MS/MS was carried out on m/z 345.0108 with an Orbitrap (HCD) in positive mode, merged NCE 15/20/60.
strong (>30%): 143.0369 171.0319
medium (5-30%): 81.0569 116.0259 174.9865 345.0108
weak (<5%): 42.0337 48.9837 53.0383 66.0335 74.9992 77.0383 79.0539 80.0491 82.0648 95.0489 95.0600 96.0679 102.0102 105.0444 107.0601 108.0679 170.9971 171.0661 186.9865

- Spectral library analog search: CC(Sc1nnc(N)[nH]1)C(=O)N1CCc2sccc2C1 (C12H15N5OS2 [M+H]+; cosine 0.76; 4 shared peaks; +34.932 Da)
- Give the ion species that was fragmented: [M+H]+
- Deduce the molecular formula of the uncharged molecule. C12H14BrClN4O
- Main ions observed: 174.9865 C5H8BrN2+; 171.0319 C7H8ClN2O+; 143.0369 C6H8ClN2+; 80.0491 C5H6N+
- Compute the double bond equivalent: 7
- Anyone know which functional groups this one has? pyrazole; aryl chloride; aryl bromide
- Enter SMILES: Cc1nn(CC(=O)n2nc(C)c(Br)c2C)c(C)c1Cl
